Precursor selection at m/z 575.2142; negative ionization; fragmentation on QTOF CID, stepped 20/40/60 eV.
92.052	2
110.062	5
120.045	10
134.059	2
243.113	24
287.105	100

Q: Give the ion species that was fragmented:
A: [2M-H]-
Q: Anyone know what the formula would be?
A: C15H16N2O4
Q: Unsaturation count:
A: 9
Q: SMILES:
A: Cc1noc(C)c1CCNC(=O)c1cccc(C(=O)O)c1
